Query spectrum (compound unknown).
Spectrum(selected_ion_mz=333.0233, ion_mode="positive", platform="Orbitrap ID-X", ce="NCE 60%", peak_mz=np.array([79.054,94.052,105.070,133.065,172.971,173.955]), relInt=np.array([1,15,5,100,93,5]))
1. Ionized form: [M+H]+
2. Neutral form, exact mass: 332.0160
3. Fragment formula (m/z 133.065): C9H9O+
4. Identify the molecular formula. C15H13BrN2O2
5. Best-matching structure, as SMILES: O=C(Cc1ccc2c(c1)CCO2)Nc1ccc(Br)cn1
